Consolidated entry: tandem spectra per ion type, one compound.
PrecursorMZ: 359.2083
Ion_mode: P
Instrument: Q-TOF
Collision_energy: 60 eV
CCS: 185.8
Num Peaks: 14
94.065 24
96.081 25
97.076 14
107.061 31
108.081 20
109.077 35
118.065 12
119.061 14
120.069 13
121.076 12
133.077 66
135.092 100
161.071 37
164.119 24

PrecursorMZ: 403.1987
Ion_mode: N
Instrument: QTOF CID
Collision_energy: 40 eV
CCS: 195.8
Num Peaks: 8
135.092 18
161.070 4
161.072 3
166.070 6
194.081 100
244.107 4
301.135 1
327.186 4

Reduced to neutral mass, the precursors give 358.2010 from 359.2083 as [M+H]+; 358.2005 from 403.1987 as [M+HCOO]-.
formula: C19H26N4O3
fragments: from the [M+H]+ precursor, 161.071 C9H9N2O+, 135.092 C8H11N2+, 133.077 C8H9N2+, 109.077 C6H9N2+, 107.061 C6H7N2+
smiles: Cc1c(C2C(C(=O)NCC3=CCCOC3)CC(=O)N2C2CC2)cnn1C
